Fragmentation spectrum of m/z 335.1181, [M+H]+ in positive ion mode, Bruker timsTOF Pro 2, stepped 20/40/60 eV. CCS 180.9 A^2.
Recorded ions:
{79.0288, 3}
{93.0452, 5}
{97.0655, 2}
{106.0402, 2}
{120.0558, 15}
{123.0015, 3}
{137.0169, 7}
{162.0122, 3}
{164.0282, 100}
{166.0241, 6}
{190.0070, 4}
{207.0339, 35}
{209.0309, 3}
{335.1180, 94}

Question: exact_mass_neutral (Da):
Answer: 334.1100
Question: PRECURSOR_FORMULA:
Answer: C15H19N4O3S+
Question: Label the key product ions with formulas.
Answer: 207.0339 C8H7N4OS+; 190.0070 C8H4N3OS+; 164.0282 C7H6N3S+; 162.0122 C7H4N3S+; 137.0169 C6H5N2S+
Question: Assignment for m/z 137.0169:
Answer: C6H5N2S+
Question: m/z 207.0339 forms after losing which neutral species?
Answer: C7H12O2
Question: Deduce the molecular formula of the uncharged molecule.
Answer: C15H18N4O3S
Question: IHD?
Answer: 9
Question: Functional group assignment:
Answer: amide, methoxy, thiazole, pyrimidine
Question: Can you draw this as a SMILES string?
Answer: COCC1(NC(=O)c2cnc(-c3ncccn3)s2)CCOCC1
Question: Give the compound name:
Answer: N-[4-(methoxymethyl)oxan-4-yl]-2-(pyrimidin-2-yl)-1,3-thiazole-5-carboxamide
